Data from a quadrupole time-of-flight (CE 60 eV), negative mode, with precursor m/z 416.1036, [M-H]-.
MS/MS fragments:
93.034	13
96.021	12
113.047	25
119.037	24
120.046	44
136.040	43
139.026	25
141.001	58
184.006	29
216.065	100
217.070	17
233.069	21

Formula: C18H19N5O5S
Smiles: CCOc1ccc(NS(=O)(=O)c2ccc(C(=O)NCc3n[nH]c(=O)[nH]3)cc2)cc1
Name: 4-[(4-ethoxyphenyl)sulfamoyl]-N-[(5-oxo-4,5-dihydro-1H-1,2,4-triazol-3-yl)methyl]benzamide
